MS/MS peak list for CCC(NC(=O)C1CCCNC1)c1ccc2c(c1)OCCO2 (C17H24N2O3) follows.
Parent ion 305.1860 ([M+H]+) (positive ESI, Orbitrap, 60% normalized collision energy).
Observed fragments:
84.0804 5
93.0694 2
105.0694 3
121.0644 4
136.0515 9
149.0593 100
177.0908 14
